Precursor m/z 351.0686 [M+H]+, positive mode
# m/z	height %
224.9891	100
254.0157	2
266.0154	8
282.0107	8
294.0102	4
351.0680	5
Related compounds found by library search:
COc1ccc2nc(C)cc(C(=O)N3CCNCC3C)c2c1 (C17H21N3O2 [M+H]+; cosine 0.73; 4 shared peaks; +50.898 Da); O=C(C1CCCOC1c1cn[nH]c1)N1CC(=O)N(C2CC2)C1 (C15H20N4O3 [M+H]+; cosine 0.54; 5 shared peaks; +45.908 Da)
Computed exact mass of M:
350.0604
Candidate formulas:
C10H18ClF3N4S2 (-0.1 ppm), C15H15ClN4O2S (+2.6 ppm), C11H13F3N6S2 (+5.1 ppm), C16H16ClN2O3P (+7.5 ppm); 132 CHNOPSFCl formulas within 10 ppm
Molecular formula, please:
C15H15ClN4O2S
Main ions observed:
282.0107 C11H9ClN3O2S+, 266.0154 C11H9ClN3OS+, 224.9891 C9H6ClN2OS+
How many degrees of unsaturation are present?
10
Enter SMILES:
Cn1cc(C(=O)N2CC(=O)N(C3CC3)C2)c(-c2ccc(Cl)s2)n1
Which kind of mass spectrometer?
Bruker timsTOF Pro 2
Energy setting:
20 eV
Collision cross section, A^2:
183.6
